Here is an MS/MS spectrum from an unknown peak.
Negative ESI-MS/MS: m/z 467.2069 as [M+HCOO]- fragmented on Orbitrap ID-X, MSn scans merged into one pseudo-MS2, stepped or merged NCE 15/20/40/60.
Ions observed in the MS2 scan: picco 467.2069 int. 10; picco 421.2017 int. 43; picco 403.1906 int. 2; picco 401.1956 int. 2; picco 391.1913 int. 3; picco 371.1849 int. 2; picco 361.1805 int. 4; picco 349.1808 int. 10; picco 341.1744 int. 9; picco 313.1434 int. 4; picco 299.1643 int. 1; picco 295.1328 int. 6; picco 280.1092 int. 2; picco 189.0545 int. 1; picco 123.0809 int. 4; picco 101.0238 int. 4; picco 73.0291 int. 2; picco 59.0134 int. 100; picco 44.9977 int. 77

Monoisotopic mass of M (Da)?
422.2105
What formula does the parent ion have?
C24H32FO8-
Formula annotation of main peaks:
421.2017 C23H30FO6-; 349.1808 C23H25O3-; 341.1744 C21H25O4-; 313.1434 C19H21O4-; 123.0809 C8H11O-; 101.0238 C4H5O3-; 59.0134 C2H3O2-; 44.9977 CHO2-
Fragment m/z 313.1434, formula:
C19H21O4-
What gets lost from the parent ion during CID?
CH2O2 (formic acid from the adduct) to 421.2017
Signature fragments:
59.0134 = acetate or sugar cross-ring ion
Q: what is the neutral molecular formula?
C23H31FO6
RDB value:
8
What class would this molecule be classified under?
Steroids and steroid derivatives / Pregnane steroids
Functional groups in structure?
ester, ketone, alcohol, steroid-type tetracycle
Annotated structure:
CC(=O)OCC(=O)C1(O)CCC2C3CCC4=CC(=O)CCC4(C)C3(F)C(O)CC21C
State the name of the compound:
Fludrocortisone acetate
